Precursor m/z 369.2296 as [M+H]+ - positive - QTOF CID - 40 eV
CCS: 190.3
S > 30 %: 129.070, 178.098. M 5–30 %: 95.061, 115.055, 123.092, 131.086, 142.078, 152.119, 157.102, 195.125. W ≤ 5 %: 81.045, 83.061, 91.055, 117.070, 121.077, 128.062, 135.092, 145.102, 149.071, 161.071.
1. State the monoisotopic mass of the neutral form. 368.2212
2. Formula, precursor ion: C21H29N4O2+
3. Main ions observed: 178.098 C9H12N3O+, 152.119 C8H14N3+, 129.070 C10H9+
4. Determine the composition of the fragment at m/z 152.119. C8H14N3+
5. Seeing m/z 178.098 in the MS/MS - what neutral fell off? C12H17NO
6. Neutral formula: C21H28N4O2
7. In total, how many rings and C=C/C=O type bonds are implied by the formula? 10
8. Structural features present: urea; benzene ring; piperidine; imidazole
9. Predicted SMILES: O=C(NC(CC1CCOC1)c1ccccc1)N1CCCC(c2ncc[nH]2)C1
